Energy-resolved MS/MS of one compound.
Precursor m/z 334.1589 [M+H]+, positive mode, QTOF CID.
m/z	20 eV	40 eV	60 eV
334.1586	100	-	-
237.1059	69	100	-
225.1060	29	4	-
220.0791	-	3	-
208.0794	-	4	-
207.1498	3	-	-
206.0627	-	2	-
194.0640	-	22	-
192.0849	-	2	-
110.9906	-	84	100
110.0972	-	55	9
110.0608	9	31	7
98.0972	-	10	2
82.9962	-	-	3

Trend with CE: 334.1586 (C17H24N3O2S+) dominant early, 110.9906 (C5H3OS+) dominant late.
{"fragments": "237.1059 C12H17N2OS+, 225.1060 C11H17N2OS+, 194.0640 C10H12NOS+, 110.9906 C5H3OS+, 110.0972 C7H12N+, 110.0608 C6H8NO+", "formula": "C17H23N3O2S", "smiles": "Cc1nc(CN2CCC(CNC(=O)c3cccs3)CC2)oc1C"}
